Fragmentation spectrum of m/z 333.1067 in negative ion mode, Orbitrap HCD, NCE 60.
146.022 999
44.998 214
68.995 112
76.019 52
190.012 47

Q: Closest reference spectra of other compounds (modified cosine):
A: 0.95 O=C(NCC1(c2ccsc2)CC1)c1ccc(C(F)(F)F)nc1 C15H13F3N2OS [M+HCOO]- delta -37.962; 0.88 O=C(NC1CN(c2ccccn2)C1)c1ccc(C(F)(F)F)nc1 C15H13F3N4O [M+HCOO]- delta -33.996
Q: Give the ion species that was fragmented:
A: [M+HCOO]-
Q: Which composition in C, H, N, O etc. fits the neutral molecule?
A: C13H15F3N2O2
Q: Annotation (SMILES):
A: O=C(NCC1CCCOC1)c1ccc(C(F)(F)F)nc1
